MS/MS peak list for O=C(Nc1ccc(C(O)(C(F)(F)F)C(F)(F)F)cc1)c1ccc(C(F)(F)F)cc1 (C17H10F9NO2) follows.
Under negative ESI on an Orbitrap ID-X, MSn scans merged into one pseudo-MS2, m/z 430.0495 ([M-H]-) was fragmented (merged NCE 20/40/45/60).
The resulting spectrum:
| mass | Int. |
| ---: | ---: |
| 41.998 | 144 |
| 68.996 | 318 |
| 89.027 | 39 |
| 116.014 | 71 |
| 117.022 | 124 |
| 145.027 | 999 |
| 164.015 | 119 |
| 214.012 | 743 |
| 264.063 | 998 |
| 284.014 | 481 |
| 360.045 | 405 |
| 430.048 | 482 |
